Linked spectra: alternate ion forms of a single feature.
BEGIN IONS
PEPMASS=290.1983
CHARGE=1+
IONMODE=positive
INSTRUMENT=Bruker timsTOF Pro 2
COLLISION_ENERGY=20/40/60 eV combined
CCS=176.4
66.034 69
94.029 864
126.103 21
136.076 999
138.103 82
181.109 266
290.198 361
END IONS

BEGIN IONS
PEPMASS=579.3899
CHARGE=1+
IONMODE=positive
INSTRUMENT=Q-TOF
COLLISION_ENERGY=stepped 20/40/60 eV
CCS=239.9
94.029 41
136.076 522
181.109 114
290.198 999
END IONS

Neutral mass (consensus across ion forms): 289.1910 from 290.1983 as [M+H]+; 289.1913 from 579.3899 as [2M+H]+
- So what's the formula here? C15H23N5O
- Give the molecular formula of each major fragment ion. from the [2M+H]+ precursor, 290.198 C15H24N5O+; 181.109 C8H13N4O+; 136.076 C8H10NO+; 94.029 C5H4NO+
- Molecular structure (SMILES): CC(C)c1nnc(CNC(=O)c2cccn2C(C)C)n1C
